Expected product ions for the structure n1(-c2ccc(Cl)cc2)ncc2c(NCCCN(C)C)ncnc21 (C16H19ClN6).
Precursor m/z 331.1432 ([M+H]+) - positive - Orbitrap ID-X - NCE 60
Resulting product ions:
[57.0447 [0.05], 58.0651 [0.09] <C3H8N+>, 86.0963 [0.06] <C5H12N+>, 196.0743 [0.03] <C11H8N4+>, 202.0164 [0.03], 204.0324 [0.02], 218.0355 [0.02], 222.0775 [0.20] <C12H8N5+>, 223.0853 [0.12] <C12H9N5+>, 229.0278 [0.03] <C11H6ClN4+>, 231.0433 [0.18] <C11H8ClN4+>, 241.0276 [0.02] <C12H6ClN4+>, 242.0482 [0.02], 245.0463 [0.08] <C11H8ClN5+>, 250.1086 [0.04] <C14H12N5+>, 251.1166 [0.05] <C14H13N5+>, 258.0540 [1.00] <C12H9ClN5+>, 259.0745 [0.05], 286.0855 [0.81] <C14H13ClN5+>]
